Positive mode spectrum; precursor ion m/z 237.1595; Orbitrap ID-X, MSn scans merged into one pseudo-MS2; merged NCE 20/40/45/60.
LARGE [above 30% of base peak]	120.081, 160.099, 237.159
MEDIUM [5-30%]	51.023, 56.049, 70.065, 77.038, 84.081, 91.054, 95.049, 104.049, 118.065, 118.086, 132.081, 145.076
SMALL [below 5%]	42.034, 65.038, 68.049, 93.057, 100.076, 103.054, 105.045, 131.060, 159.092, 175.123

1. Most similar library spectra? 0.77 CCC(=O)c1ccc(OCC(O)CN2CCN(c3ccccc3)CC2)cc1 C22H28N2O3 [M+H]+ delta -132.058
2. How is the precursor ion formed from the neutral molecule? [M+H]+
3. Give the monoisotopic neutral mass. 236.1525
4. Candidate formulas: C13H20N2O2 (-1.1 ppm), C8H21ClN6 (+2.5 ppm), C6H20N8S (-4.0 ppm)
5. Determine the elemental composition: C13H20N2O2
6. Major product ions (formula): 160.099 C10H12N2+; 132.081 C9H10N+; 120.081 C8H10N+; 118.065 C8H8N+; 104.049 C7H6N+; 95.049 C6H7O+; 91.054 C7H7+; 70.065 C4H8N+
7. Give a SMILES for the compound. OCC(O)CN1CCN(c2ccccc2)CC1
